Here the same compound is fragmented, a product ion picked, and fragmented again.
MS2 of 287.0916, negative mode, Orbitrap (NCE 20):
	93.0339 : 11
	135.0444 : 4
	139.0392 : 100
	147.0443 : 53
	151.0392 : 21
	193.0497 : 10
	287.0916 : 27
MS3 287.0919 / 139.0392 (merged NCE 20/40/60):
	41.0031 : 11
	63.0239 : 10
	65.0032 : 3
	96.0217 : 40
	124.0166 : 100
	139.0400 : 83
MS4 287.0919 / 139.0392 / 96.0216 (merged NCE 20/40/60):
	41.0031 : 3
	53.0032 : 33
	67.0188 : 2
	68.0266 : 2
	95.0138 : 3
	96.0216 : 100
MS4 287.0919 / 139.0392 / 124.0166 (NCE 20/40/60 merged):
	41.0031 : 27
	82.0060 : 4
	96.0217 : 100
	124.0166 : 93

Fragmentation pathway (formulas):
C16H15O5-, minus C9H8O2 gives C7H7O3-, minus C2H3O gives C5H4O2-
C16H15O5-, minus C9H8O2 gives C7H7O3-, minus CH3 gives C6H4O3-
Adduct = [M-H]-
Formula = C16H16O5
Np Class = Shikimates and Phenylpropanoids; Flavonoids; Chalcones
Name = Loureirin D
Smiles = COc1cc(O)cc(O)c1CCC(=O)c1ccc(O)cc1
